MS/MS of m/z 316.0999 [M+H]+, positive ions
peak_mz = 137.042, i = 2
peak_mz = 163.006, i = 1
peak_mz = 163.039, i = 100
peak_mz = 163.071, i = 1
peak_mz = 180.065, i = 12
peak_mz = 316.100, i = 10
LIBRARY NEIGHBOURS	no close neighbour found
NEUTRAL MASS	315.0929
CANDIDATE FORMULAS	C17H17NO3S (-0.9 ppm), C9H21N3O5S2 (+1.1 ppm), C10H17N7OS2 (-3.1 ppm), C10H20ClFN3O3P (+3.6 ppm); 24 CHNOPSFCl formulas within 5 ppm
FORMULA	C17H17NO3S
SMILES	O=C(NCC1(c2ccsc2)CC1)c1cccc2c1OCCO2
INSTRUMENT	Orbitrap ID-X
COLLISION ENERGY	20% (normalized)
